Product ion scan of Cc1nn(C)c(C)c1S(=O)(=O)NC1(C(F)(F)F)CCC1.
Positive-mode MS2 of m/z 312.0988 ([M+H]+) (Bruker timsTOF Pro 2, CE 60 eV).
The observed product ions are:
66.034 6 C4H4N+
68.050 3 C4H6N+
77.020 2 C3H3F2+
80.050 4 C5H6N+
82.065 13
83.029 3 C5H4F+
94.065 30 C6H8N+
95.061 26 C5H7N2+
109.076 83 C6H9N2+
110.084 100 C6H10N2+
125.071 4
Ion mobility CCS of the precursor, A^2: 161.0
